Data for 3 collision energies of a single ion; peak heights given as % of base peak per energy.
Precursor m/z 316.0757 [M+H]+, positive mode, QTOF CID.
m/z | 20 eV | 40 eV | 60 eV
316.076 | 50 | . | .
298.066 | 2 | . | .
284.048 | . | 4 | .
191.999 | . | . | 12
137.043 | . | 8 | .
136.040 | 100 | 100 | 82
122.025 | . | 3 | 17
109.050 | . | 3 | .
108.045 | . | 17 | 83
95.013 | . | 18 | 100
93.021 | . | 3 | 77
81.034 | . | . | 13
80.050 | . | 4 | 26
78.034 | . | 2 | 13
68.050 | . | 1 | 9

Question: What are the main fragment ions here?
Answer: 191.999 C8H4N2O2S+; 136.040 C7H6NO2+; 122.025 C6H4NO2+; 108.045 C6H6NO+; 93.021 C5H3NO+; 80.050 C5H6N+; 78.034 C5H4N+
Question: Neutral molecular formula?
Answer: C15H13N3O3S
Question: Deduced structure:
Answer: COc1ccc2nc(NC(=O)c3ccc(OC)nc3)sc2c1
